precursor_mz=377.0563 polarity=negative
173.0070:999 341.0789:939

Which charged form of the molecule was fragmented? [M+Cl]-
Candidate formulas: C15H19FN2O2S2 (-0.9 ppm), C18H10N6O2 (+1.1 ppm), C10H14N8O4S (+3.0 ppm); 52 CHNOPSFCl formulas within 5 ppm
Based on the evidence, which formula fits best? C15H19FN2O2S2
Structure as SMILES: Cc1cc(S(=O)(=O)NCC(c2ccsc2)N(C)C)ccc1F
Which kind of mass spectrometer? Orbitrap ID-X, MSn scans merged into one pseudo-MS2
Collision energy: stepped or merged NCE 15/20/40/60
